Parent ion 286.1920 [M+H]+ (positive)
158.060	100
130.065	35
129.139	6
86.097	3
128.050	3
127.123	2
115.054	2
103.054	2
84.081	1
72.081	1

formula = C17H23N3O
groups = tertiary amine; benzene ring; pyridine
smiles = CCN1CCCN(Cc2cc3ccccc3[nH]c2=O)CC1
instrument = Bruker timsTOF Pro 2
collision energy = 40 eV
ccs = 165.9
